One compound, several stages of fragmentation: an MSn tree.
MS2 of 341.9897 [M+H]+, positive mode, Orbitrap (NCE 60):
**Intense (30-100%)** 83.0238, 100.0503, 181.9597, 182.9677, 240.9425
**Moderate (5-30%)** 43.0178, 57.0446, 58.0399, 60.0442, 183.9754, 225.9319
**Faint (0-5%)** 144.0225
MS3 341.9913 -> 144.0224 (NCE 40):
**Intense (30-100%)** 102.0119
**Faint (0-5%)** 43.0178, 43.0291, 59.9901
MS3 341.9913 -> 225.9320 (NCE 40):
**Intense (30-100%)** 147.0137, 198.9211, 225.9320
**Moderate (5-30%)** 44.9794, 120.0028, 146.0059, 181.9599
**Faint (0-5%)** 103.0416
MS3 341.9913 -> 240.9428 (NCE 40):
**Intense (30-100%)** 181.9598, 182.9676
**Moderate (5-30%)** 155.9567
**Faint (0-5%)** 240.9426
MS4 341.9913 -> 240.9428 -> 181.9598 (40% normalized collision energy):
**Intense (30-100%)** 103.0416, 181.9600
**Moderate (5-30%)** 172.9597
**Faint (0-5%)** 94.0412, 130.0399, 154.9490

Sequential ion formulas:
C12H13BrN3O2S+ -(C8H7BrO)-> C4H6N3OS+
C12H13BrN3O2S+ -(C4H8N2O2)-> C8H5BrNS+
C12H13BrN3O2S+ -(C4H7NO2)-> C8H6BrN2S+ -(CHNS)-> C7H5BrN+
{"formula": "C12H12BrN3O2S", "smiles": "CC(=O)NC1=NN(C(C)=O)C(c2ccc(Br)cc2)S1", "name": "N-[4-acetyl-5-(4-bromophenyl)-4,5-dihydro-1,3,4-thiadiazol-2-yl]acetamide"}
